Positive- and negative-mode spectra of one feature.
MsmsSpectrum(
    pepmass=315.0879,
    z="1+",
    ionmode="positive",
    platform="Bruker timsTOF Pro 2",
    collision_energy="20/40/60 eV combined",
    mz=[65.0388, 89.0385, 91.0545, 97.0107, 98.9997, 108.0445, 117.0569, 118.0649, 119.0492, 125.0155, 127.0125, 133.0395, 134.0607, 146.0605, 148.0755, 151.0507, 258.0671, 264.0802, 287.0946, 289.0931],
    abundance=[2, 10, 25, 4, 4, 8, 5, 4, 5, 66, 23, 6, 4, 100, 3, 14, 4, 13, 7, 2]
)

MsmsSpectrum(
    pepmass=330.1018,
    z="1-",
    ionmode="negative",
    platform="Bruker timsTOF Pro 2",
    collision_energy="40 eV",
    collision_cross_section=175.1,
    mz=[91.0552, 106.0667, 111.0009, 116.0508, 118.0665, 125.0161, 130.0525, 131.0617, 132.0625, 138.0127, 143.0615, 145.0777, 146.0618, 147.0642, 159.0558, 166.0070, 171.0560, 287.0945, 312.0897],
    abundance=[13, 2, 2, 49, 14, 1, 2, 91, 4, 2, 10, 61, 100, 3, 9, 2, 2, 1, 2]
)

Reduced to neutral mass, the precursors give 331.1072 from 315.0879 as [M+H-NH3]+, 331.1091 from 330.1018 as [M-H]-.
- Which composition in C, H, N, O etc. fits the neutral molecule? C17H18ClN3O2
- What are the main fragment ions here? from the [M+H-NH3]+ precursor, 287.0946 C16H16ClN2O+; 146.0605 C9H8NO+; 125.0155 C7H6Cl+; 91.0545 C7H7+; 89.0385 C7H5+
- SMILES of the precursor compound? Cc1cccc(NCC(=O)NCc2cccc(Cl)c2)c1C(N)=O
